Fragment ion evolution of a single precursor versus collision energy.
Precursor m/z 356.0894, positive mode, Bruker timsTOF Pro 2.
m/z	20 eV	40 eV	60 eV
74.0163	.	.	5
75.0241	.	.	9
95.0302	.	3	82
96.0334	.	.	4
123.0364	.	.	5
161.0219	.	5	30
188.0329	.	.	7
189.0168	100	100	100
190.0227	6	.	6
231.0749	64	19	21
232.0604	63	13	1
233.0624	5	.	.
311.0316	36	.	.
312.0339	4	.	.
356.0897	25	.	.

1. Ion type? [M+H]+
2. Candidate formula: C12H16F3N3O4S
3. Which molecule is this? N-{2-[(dimethylsulfamoyl)amino]ethyl}-4-(trifluoromethoxy)benzamide
4. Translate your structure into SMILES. CN(C)S(=O)(=O)NCCNC(=O)c1ccc(OC(F)(F)F)cc1
